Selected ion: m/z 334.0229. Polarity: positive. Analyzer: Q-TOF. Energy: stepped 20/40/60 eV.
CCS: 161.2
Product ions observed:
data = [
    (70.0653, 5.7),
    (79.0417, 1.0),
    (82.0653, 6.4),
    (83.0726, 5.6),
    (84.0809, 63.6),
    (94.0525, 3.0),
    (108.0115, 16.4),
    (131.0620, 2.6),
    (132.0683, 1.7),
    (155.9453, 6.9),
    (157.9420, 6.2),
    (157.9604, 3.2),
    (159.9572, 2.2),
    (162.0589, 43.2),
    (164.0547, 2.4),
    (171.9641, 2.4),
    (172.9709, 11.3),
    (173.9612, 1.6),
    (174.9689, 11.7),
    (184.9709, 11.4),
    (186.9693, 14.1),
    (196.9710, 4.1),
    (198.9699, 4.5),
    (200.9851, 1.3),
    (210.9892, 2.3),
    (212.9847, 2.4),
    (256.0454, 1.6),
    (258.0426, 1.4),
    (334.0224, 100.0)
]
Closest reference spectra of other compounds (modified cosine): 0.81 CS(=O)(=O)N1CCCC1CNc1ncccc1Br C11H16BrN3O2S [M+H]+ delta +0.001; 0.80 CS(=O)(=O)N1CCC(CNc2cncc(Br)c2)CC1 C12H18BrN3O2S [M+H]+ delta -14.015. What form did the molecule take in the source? [M+H]+. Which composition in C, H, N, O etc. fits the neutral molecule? C11H16BrN3O2S. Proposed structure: CS(=O)(=O)N1CCCC1CNc1ccc(Br)cn1.
